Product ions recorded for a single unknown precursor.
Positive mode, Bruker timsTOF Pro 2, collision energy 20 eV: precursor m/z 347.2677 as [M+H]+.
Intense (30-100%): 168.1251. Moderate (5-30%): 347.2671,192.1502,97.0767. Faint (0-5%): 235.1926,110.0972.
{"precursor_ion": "C17H31N8+", "fragments": "192.1502 C11H18N3+, 168.1251 C7H14N5+, 97.0767 C5H9N2+", "formula": "C17H30N8", "groups": "tertiary amine, piperidine, pyrazole", "smiles": "CC(C)n1nnnc1CN(C)CC1CCCN(C)C1c1cnn(C)c1"}
